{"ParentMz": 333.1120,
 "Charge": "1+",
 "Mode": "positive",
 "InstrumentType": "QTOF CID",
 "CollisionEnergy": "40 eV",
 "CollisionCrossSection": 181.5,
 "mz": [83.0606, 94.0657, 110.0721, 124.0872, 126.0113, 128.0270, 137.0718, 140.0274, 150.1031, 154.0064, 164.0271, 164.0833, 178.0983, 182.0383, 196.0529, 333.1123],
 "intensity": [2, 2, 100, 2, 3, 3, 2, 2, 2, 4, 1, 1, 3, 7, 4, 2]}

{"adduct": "[M+H]+", "formula": "C16H17ClN4O2", "smiles": "Cn1cc(N2CC(C(=O)Nc3ccccc3Cl)CCC2=O)cn1", "name": "N-(2-chlorophenyl)-1-(1-methyl-1H-pyrazol-4-yl)-6-oxopiperidine-3-carboxamide"}
